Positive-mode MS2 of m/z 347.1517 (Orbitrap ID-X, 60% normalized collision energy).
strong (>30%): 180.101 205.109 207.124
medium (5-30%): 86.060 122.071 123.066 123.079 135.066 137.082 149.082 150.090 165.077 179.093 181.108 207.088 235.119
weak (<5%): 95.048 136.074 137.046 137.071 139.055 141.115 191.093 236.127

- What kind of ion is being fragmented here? [M+H]+
- Enter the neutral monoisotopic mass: 346.1441
- MolecularFormula: C17H19FN4O3
- Does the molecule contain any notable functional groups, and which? amide, benzene ring, morpholine, pyrimidine, aryl fluoride
- Report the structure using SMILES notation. CC(Oc1ccc(F)cc1)C(=O)Nc1cc(N2CCOCC2)ncn1
